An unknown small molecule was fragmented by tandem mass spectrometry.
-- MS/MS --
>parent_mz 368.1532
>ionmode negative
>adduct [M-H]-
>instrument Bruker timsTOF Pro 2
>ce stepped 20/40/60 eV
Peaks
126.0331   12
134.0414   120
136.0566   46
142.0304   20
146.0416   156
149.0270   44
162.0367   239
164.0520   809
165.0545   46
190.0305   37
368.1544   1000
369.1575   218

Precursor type [M-H]-; M(neutral) = 368.1532 + 1.0073 = 369.1605 Da.
Searched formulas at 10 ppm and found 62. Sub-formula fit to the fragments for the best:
C19H20FN5O2 +1.0 ppm, 87%
C12H28N5O4PS +1.4 ppm, 86%
C16H21F2N5O3 -2.1 ppm, 85%
Final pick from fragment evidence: C19H20FN5O2, at +1.0 ppm, RDBE 12.
How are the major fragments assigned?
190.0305 C10H5FNO2-, loss of C9H14N4
164.0520 C9H7FNO-, loss of C10H12N4O
162.0367 C9H5FNO-, loss of C10H14N4O
146.0416 C9H5FN-, loss of C10H14N4O2
136.0566 C8H7FN-, loss of C11H12N4O2
134.0414 C8H5FN-, loss of C11H14N4O2
Substructure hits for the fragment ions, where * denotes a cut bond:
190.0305 *C(=O)C1CC(=O)Nc2cc(F)ccc21
164.0520 *C1CC(=O)Nc2cc(F)ccc21
162.0367 *C1CC(=O)Nc2cc(F)ccc21
Taken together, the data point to 7-fluoro-2-oxo-N-[1-(pyridazin-3-yl)piperidin-3-yl]-1,2,3,4-tetrahydroquinoline-4-carboxamide (C19H20FN5O2; n1cccc(N2CCCC(NC(=O)C3CC(=O)Nc4cc(F)ccc43)C2)n1).
